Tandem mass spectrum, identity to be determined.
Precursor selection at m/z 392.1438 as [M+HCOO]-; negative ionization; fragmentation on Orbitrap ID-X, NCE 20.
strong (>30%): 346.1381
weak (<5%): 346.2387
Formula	C15H20F3N3O3
Smiles	CC1COCC(CO)(CNC(=O)c2ccnc(C(F)(F)F)c2)N1C
